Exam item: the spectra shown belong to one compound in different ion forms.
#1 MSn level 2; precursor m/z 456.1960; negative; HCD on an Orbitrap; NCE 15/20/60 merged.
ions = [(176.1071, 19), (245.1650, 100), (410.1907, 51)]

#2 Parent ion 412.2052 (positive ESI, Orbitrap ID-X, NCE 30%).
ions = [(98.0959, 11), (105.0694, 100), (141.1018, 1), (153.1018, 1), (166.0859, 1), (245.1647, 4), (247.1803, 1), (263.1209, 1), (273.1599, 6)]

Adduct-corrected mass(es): 411.1978 from 456.1960 as [M+HCOO]-; 411.1979 from 412.2052 as [M+H]+.
FORMULA: C23H29N3O2S
FRAGMENTS: from the [M+HCOO]- precursor, 410.1907 C23H28N3O2S-, 245.1650 C15H21N2O-
SMILES: CSc1cccc(NC(=O)N2CCCC(C)(C(=O)NCc3ccc(C)cc3)C2)c1
NAME: 3-METHYL-N3-[(4-METHYLPHENYL)METHYL]-N1-[3-(METHYLSULFANYL)PHENYL]PIPERIDINE-1,3-DICARBOXAMIDE
